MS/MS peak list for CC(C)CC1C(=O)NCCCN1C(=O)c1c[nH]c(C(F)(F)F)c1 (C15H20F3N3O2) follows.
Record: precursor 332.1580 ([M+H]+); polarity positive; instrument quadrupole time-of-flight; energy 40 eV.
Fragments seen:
m/z 100.1125 / 3% (C6H14N+); 142.0109 / 8%; 162.0169 / 100% (C6H3F3NO+); 219.0743 / 33% (C9H10F3N2O+).
Ion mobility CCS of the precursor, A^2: 175.4
